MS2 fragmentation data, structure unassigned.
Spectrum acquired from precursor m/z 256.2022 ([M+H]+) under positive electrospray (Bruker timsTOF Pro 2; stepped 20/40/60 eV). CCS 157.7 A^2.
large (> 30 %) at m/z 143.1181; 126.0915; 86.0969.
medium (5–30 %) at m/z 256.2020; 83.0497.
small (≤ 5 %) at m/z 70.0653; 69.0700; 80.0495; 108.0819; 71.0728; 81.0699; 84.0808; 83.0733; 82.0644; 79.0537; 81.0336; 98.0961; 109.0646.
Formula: C13H25N3O2
Groups: amide, primary amine, piperidine
Smiles: CC(C)(C)C(N)C(=O)N1CCCC(CC(N)=O)C1
Name: 2-{1-[(2S)-2-amino-3,3-dimethylbutanoyl]piperidin-3-yl}acetamide
